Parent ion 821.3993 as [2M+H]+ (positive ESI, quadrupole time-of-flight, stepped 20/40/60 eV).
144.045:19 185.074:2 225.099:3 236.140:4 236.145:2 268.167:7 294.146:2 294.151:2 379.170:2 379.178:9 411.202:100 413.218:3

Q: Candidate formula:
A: C22H26N4O4
Q: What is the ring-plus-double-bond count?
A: 12
Q: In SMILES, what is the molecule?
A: COC1(c2nc(C3CCOCC3)no2)CCN(C(=O)c2cc3ccccc3[nH]2)CC1
